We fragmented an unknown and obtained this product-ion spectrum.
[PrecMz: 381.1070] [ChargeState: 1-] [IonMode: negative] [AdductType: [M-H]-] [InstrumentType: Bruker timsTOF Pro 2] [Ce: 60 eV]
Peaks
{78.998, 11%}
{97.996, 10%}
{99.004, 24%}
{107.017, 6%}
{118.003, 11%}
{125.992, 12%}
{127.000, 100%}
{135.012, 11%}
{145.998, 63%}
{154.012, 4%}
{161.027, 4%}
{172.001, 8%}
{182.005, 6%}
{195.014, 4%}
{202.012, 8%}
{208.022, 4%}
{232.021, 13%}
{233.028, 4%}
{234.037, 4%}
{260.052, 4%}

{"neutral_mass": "382.1140", "precursor_ion": "C18H16F3N2O4-", "formula": "C18H17F3N2O4", "rdbe": "10", "groups": "amide, phenol, benzene ring, pyrrolidine, furan, aryl fluoride", "smiles": "c1(C(=O)N2CCCC2c2ccc(CNC(C)=O)o2)cc(F)c(F)c(O)c1F"}
